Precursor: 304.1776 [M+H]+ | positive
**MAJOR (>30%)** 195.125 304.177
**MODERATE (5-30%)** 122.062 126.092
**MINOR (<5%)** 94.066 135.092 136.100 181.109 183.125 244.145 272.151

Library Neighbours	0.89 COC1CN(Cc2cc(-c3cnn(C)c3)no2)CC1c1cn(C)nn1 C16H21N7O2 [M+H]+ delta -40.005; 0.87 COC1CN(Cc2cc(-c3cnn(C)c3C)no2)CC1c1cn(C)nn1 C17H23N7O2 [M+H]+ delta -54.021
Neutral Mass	303.1695
Formula	C15H21N5O2
Smiles	O(C)C1CN(Cc2ncc(C3CC3)o2)CC1c1cn(C)nn1
Name	4-[(3S,4S)-1-[(5-cyclopropyl-1,3-oxazol-2-yl)methyl]-4-methoxypyrrolidin-3-yl]-1-methyl-1H-1,2,3-triazole
Instrument	Bruker timsTOF Pro 2
Collision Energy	20 eV
Ccs	173.7
